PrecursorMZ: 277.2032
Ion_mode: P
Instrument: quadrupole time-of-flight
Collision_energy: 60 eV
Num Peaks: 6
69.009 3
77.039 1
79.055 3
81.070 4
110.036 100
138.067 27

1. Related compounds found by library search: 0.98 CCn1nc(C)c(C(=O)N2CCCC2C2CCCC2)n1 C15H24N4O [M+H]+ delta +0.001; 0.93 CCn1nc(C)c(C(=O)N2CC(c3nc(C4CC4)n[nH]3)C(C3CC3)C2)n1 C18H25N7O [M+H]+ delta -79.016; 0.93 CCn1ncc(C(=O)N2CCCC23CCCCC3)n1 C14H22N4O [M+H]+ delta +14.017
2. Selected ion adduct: [M+H]+
3. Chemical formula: C15H24N4O
4. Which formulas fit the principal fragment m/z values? 138.067 C6H8N3O+, 110.036 C4H4N3O+, 81.070 C6H9+
5. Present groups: amide, piperidine
6. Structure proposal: C1N(C(=O)c2nn(CC)nc2C)CCC(C)C12CCC2
